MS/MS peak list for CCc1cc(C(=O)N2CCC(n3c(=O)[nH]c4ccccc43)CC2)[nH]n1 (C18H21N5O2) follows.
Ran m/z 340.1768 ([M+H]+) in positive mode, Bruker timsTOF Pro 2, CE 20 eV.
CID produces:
**major (above 30% of base peak)** 340.1774 [C18H22N5O2+] 218.1291 [C12H16N3O+]
**moderate (5-30%)** 123.0557 [C6H7N2O+] 206.1293 [C11H16N3O+] 152.0823 [C7H10N3O+]
**minor (below 5%)** 201.1048
Ion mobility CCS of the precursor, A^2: 184.1
